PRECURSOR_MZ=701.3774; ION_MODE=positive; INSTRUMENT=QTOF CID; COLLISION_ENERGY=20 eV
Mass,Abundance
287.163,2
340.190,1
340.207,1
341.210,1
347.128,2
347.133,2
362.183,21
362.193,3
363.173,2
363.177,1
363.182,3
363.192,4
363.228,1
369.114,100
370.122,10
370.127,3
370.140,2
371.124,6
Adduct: [2M+Na]+
Provide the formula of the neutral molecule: C20H25N3O2
What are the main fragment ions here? 362.183 C20H25N3NaO2+
